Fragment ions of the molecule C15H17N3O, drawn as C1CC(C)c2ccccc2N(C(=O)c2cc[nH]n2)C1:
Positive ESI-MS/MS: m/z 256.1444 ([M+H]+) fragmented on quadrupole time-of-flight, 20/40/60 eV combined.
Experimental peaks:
strong (>30%): 95.024 162.128 256.145
medium (5-30%): 120.081
weak (<5%): 106.065
CCS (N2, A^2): 154.4
